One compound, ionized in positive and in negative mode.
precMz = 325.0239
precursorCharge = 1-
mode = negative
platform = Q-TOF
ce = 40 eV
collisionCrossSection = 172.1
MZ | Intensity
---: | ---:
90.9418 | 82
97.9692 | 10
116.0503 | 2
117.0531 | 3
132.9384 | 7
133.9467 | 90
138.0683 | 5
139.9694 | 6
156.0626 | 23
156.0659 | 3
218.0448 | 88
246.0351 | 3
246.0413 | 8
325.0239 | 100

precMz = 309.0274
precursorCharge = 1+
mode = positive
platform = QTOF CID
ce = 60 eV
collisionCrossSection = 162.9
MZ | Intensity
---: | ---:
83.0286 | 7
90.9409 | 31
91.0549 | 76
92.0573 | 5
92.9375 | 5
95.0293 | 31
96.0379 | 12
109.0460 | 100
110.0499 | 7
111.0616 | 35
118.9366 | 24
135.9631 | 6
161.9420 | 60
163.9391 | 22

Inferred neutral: 326.0312 from 325.0239 as [M-H]-, 326.0307 from 309.0274 as [M+H-H2O]+
{"formula": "C11H13ClF2N2O3S", "fragments": "from the [M-H]- precursor, 156.0626 C8H8F2N-, 133.9467 C3HClNOS-, 132.9384 C3ClNOS-, 97.9692 C3NOS-", "smiles": "N(CC1(O)CCC(F)(F)CC1)C(=O)c1snc(O)c1Cl", "name": "4-chloro-N-[(4,4-difluoro-1-hydroxycyclohexyl)methyl]-3-hydroxy-1,2-thiazole-5-carboxamide"}
